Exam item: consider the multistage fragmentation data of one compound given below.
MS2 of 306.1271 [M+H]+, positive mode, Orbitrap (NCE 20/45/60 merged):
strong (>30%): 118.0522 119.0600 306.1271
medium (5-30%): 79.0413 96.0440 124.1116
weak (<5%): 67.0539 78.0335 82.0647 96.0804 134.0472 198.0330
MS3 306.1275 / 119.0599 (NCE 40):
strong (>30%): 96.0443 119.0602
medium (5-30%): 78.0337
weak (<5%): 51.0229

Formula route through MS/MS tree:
C15H20N3O2S+, minus C8H13NO2S gives C7H7N2+
Candidate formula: C15H19N3O2S. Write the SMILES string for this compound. O=S(=O)(c1cnc2ccccn12)N1CCCC(C2CC2)C1.
